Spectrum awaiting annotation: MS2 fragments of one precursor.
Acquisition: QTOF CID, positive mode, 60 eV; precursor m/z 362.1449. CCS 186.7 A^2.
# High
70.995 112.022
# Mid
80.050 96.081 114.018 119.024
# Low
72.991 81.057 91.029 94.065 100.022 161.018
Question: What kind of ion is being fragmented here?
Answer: [M+H]+
Question: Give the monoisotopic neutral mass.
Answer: 361.1373
Question: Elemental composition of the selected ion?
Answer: C17H21FN5OS+
Question: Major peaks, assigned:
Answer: 119.024 C6H3N2O+, 112.022 C5H6NS+, 96.081 C6H10N+, 91.029 C5H3N2+, 80.050 C5H6N+
Question: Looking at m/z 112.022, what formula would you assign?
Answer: C5H6NS+
Question: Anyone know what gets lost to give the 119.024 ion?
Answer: C11H18FN3S
Question: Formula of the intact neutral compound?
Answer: C17H20FN5OS
Question: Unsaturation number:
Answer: 10
Question: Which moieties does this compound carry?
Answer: amide; tertiary amine; nitrile; pyrrolidine; thiazole
Question: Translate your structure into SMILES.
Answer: Cc1nc(CN2CC(F)CC2CN(C)C(=O)c2c[nH]c(C#N)c2)cs1
